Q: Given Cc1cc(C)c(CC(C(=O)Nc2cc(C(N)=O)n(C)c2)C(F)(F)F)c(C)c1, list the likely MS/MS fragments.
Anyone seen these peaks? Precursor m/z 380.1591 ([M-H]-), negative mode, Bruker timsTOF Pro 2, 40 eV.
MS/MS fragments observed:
155.0862 100 C12H11-
164.0460 74 C7H6N3O2-
175.0924 30 C12H12F-
121.0395 11 C6H5N2O-
173.0768 8 C12H10F-
CCS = 192.1
